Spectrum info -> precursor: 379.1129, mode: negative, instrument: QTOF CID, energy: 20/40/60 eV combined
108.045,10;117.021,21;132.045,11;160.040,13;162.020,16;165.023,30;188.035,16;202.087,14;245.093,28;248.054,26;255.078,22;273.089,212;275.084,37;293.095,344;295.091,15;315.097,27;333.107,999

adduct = [M+HCOO]-
candidate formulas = C14H17F3N2O4 (+2.0 ppm), C11H22Cl2F2N4O (+2.5 ppm), C8H18F3N6O3P (+5.1 ppm), C14H23ClN2O3S (+8.7 ppm); 74 CHNOPSFCl formulas within 10 ppm
formula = C14H17F3N2O4
precursor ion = C15H18F3N2O6-
fragments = 333.107 C14H16F3N2O4-; 275.084 C14H12FN2O3-
name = rac-2-[(3R,4S)-1-[2-ethyl-4-(trifluoromethyl)furan-3-carbonyl]-4-hydroxypyrrolidin-3-yl]acetamide
smiles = CCc1occ(C(F)(F)F)c1C(=O)N1CC(O)C(CC(N)=O)C1
